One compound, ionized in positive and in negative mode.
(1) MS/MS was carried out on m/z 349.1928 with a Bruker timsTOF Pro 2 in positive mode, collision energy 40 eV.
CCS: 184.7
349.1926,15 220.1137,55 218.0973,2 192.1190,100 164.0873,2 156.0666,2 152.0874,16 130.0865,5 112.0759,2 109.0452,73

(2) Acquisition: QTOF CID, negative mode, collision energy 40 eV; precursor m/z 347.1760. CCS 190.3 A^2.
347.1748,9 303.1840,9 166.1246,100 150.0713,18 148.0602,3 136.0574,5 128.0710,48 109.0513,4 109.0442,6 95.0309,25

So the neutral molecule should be 348.1855 from 349.1928 as [M+H]+; 348.1833 from 347.1760 as [M-H]-.
Question: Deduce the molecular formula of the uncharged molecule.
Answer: C19H25FN2O3
Question: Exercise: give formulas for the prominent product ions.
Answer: from the [M+H]+ precursor, 220.1137 C13H15FNO+, 192.1190 C12H15FN+, 152.0874 C9H11FN+, 130.0865 C6H12NO2+, 109.0452 C7H6F+
Question: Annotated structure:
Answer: O=C(O)C1CCN(C(=O)C2CCCN(Cc3cccc(F)c3)C2)CC1
